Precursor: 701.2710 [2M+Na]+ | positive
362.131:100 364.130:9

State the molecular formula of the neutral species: C19H21N3OS. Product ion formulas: 362.131 C19H21N3NaOS+. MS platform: Bruker timsTOF Pro 2. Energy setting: stepped 20/40/60 eV. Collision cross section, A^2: 251.2.
